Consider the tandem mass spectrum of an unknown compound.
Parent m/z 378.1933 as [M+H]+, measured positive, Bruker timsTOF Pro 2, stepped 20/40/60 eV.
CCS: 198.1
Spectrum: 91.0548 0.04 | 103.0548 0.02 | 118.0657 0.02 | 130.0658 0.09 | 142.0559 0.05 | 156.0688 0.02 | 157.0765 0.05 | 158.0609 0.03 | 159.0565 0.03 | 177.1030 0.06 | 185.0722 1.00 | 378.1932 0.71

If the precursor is [M+H]+, then M = 378.1933 - 1.0073 = 377.1860 Da.
Only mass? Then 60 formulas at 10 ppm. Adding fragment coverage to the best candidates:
C18H24FN5O3 -0.8 ppm, 97%
C21H23N5O2 +2.2 ppm, 97%
C16H24ClN9 +4.5 ppm, 97%
Explained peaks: C21H23N5O2 ties C16H24ClN9. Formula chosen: C21H23N5O2 (+2.2 ppm, RDBE 13).
MS2 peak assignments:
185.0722 C11H9N2O+, loss of C10H15N3O
177.1030 C10H13N2O+, loss of C11H11N3O
157.0765 C10H9N2+, loss of C11H15N3O2
130.0658 C9H8N+, loss of C12H16N4O2
91.0548 C7H7+, loss of C14H17N5O2
These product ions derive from Cc1ccccc1-n1cc(C(=O)NCc2cccc(N3CCOCC3)n2)cn1, molecular formula C21H23N5O2.
